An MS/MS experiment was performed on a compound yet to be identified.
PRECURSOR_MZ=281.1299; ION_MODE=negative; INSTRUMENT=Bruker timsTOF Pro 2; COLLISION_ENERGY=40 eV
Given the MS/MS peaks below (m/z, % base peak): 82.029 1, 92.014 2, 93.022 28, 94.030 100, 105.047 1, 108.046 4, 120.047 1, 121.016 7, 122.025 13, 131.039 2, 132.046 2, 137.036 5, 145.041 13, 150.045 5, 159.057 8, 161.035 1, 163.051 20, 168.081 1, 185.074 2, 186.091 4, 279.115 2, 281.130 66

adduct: [M-H]-
neutral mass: 282.1368
precursor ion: C17H17N2O2-
fragments: 163.051 C8H7N2O2-; 159.057 C9H7N2O-; 145.041 C8H5N2O-; 137.036 C6H5N2O2-; 122.025 C6H4NO2-; 121.016 C6H3NO2-; 94.030 C5H4NO-; 93.022 C5H3NO-
formula: C17H18N2O2
rdbe: 10
groups: amide, phenol, benzene ring, pyridine, piperidine
smiles: O=C(c1cccnc1O)N1CCC(c2ccccc2)CC1
